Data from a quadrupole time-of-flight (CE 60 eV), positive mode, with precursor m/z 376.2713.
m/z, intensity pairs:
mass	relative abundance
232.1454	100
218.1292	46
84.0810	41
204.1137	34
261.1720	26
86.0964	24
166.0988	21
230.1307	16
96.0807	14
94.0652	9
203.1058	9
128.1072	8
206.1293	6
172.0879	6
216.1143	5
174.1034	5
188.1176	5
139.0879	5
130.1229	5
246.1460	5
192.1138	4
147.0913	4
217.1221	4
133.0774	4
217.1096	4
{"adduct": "[M+H]+", "neutral_mass": "375.2634", "formula": "C20H33N5O2", "groups": "alcohol; tertiary amine; aniline nitrogen; piperidine; morpholine; pyrimidine", "smiles": "CN(CC(O)CN1CCC(c2nccc(N3CCOCC3)n2)CC1)C1CC1"}
